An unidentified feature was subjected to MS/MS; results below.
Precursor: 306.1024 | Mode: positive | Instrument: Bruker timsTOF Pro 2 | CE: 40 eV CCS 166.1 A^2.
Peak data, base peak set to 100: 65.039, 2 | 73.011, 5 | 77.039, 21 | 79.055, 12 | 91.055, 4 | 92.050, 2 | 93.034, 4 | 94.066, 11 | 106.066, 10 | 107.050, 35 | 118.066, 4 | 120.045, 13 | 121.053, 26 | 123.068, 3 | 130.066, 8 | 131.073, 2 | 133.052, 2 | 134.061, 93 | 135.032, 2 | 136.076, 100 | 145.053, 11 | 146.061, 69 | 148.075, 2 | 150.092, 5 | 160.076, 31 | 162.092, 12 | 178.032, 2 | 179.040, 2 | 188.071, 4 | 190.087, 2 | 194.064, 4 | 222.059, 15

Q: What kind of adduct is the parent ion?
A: [M+H]+
Q: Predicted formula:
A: C13H15N5O2S
Q: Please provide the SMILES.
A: COc1ccccc1N1CCC(Sc2nnnn2C)C1=O
Q: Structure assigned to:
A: 1-(2-methoxyphenyl)-3-[(1-methyl-1H-1,2,3,4-tetrazol-5-yl)sulfanyl]pyrrolidin-2-one
